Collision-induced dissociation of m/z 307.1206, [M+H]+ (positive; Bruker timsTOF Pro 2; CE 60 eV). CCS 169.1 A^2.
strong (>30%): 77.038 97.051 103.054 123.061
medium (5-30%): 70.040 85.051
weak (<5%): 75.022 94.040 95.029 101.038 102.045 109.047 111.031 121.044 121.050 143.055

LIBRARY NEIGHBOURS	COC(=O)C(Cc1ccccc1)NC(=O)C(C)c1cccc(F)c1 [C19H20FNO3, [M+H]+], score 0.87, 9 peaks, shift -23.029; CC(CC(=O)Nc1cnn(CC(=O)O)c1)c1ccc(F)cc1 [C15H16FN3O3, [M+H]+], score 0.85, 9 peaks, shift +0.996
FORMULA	C14H15FN4O3
PRECURSOR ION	C14H16FN4O3+
FRAGMENTS	123.061 C8H8F+, 103.054 C8H7+, 97.051 C3H5N4+, 85.051 C2H5N4+, 77.038 C6H5+
GROUPS	carboxylic acid; amide; benzene ring; aryl fluoride
SMILES	CC(CC(=O)Nc1ncn(CC(=O)O)n1)c1ccc(F)cc1
